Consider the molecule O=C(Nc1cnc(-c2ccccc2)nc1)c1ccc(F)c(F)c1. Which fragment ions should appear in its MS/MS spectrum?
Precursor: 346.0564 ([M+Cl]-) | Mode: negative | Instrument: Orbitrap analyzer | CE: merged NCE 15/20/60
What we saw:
M/Z	int	assignment
41.998	0.09	CNO-
93.014	0.04	C6H2F-
113.020	0.36	C6H3F2-
196.051	0.17	C11H6N3O-
282.084	0.03	C16H10F2N3-
310.080	1.00	C17H10F2N3O-
